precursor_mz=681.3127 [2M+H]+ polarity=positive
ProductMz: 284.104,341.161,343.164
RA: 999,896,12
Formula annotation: C18H20N4O3. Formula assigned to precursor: C36H41N8O6+. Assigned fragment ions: 341.161 C18H21N4O3+, 284.104 C15H14N3O3+. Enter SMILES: COc1ccc(NC(=O)c2cc(C3CC3)[nH]n2)c(C(=O)NC2CC2)c1. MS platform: Bruker timsTOF Pro 2. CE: 20 eV. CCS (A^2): 286.2.
